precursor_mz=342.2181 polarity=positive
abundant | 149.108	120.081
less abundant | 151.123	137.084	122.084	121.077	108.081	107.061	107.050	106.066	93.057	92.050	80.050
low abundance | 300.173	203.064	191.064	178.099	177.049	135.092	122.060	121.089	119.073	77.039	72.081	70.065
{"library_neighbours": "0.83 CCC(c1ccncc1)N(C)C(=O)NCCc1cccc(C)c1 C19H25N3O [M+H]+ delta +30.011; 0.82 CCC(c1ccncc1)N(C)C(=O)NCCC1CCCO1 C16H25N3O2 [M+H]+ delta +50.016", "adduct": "[M+H]+", "formula": "C20H27N3O2", "precursor_ion": "C20H28N3O2+", "fragments": "149.108 C9H13N2+; 121.077 C7H9N2+; 120.081 C8H10N+; 108.081 C7H10N+; 107.050 C7H7O+", "smiles": "CCC(c1ccncc1)N(C)C(=O)NCc1cccc(OC(C)C)c1", "name": "1-methyl-3-{[3-(propan-2-yloxy)phenyl]methyl}-1-[1-(pyridin-4-yl)propyl]urea", "instrument": "Bruker timsTOF Pro 2", "collision_energy": "40 eV", "ccs": "178.2"}
